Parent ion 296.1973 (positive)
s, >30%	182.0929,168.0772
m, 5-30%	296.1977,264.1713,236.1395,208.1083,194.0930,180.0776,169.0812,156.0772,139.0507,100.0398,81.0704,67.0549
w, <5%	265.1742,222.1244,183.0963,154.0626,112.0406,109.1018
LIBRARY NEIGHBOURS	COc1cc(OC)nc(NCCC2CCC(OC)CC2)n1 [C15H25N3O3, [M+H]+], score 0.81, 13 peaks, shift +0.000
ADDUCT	[M+H]+
FORMULA	C15H25N3O3
FRAGMENTS	264.1713 C14H22N3O2+; 182.0929 C8H12N3O2+; 168.0772 C7H10N3O2+
SMILES	COCCC1CCCCN(c2nc(OC)cc(OC)n2)C1
INSTRUMENT	Bruker timsTOF Pro 2
COLLISION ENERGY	40 eV
CCS	165.7
